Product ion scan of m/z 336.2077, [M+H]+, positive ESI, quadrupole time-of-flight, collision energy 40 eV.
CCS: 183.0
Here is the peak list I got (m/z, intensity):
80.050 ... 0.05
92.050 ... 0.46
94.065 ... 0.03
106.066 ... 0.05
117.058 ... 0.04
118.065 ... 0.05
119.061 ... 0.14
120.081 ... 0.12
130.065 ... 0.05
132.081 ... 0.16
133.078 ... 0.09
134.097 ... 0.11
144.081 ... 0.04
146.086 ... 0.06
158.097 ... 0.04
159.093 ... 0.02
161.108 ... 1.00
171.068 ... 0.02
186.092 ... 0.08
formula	C21H25N3O
smiles	CC1CCc2ccccc2N1C(=O)CN(Cc1ccccn1)C1CC1
